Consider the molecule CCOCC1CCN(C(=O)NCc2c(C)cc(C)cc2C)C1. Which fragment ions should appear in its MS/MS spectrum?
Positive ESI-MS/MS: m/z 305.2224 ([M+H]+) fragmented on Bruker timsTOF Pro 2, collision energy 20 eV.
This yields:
m/z | Relative [%] | Ion
84.0811 | 2.3 | C5H10N+
112.0763 | 7.0 | C6H10NO+
128.0712 | 2.5 | C6H10NO2+
130.1231 | 12.4 | C7H16NO+
133.1017 | 14.1 | C10H13+
156.1025 | 100.0 | C8H14NO2+
185.1291 | 13.1 | C9H17N2O2+
305.2221 | 3.5 | C18H29N2O2+
Collision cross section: 177.2
